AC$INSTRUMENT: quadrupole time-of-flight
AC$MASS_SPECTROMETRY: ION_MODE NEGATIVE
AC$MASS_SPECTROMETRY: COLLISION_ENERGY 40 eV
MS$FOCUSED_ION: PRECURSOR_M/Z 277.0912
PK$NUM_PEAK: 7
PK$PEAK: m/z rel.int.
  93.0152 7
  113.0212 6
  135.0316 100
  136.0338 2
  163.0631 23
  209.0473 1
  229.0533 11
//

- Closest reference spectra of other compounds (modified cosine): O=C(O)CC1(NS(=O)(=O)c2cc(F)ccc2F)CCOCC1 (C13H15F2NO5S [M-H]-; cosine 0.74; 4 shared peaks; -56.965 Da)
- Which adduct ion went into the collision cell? [M-H]-
- Uncharged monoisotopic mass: 278.0979
- Which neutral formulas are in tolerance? C8H18N6OS2 (+0.5 ppm), C5H14ClF3N8 (+1.0 ppm), C13H12F2N4O (+2.0 ppm), C10H13F3N4O2 (-2.1 ppm), C12H16F2O5 (+6.8 ppm); 26 CHNOPSFCl formulas within 10 ppm
- What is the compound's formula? C13H12F2N4O
- Give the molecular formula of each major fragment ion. 229.0533 C11H6FN4O-, 163.0631 C7H7N4O-, 135.0316 C5H3N4O-, 113.0212 C6H3F2-
- Which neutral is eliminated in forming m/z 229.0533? C2H5F
- What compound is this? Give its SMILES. O=C(Nc1n[nH]c(C2CCC2)n1)c1cc(F)ccc1F
